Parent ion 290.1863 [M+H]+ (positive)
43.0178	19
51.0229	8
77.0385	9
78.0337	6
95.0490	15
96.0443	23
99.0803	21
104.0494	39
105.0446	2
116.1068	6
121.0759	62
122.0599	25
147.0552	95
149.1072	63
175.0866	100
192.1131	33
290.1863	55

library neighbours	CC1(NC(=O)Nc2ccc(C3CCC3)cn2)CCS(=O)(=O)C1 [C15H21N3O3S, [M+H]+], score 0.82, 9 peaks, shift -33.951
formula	C16H23N3O2
fragments	175.0866 C10H11N2O+; 149.1072 C9H13N2+; 147.0552 C8H7N2O+; 121.0759 C7H9N2+; 104.0494 C7H6N+
smiles	CC1OCCC1(C)NC(=O)Nc1ccc(C2CCC2)cn1
instrument	Orbitrap ID-X, MSn scans merged into one pseudo-MS2
collision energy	NCE 20/30/40/60 merged
